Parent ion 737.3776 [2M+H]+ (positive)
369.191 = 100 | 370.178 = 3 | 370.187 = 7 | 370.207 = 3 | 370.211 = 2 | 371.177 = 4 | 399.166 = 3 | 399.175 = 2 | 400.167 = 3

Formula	C20H24N4O3
Precursor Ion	C40H49N8O6+
Fragments	369.191 C20H25N4O3+
Instrument	Bruker timsTOF Pro 2
Collision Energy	20 eV
Ccs	278.0
